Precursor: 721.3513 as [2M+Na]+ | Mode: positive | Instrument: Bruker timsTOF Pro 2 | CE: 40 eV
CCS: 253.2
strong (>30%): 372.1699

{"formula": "C18H24FN3O3"}
